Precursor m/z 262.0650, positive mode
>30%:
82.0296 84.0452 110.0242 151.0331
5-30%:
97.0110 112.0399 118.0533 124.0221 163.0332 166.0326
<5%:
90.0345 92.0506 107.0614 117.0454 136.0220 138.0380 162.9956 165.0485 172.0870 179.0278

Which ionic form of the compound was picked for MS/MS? [M+H]+. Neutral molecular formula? C12H11N3O2S. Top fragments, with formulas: 163.0332 C8H7N2S+, 151.0331 C7H7N2S+, 110.0242 C5H4NO2+, 84.0452 C4H6NO+, 82.0296 C4H4NO+. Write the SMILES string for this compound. Cc1cc(C(=O)Nc2sc(C)c(C)c2C#N)on1. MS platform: Bruker timsTOF Pro 2. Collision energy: 40 eV. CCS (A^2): 158.5.
